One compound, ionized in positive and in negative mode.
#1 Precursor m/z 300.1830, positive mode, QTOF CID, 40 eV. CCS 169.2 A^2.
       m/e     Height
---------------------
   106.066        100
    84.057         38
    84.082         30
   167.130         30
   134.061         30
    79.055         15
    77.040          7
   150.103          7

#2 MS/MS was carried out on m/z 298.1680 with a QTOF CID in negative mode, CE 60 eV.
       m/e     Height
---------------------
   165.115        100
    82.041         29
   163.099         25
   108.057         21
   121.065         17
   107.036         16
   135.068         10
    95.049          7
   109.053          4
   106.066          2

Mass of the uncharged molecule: 299.1757 from 300.1830 as [M+H]+; 299.1753 from 298.1680 as [M-H]-.
FORMULA	C16H21N5O
FRAGMENTS	from the [M+H]+ precursor, 167.130 C8H15N4+; 134.061 C8H8NO+; 106.066 C7H8N+; 84.082 C5H10N+; 84.057 C3H6N3+
SMILES	N1(C(=O)c2cc[nH]c2C2CC2)CCCCC1c1n[nH]c(C)n1
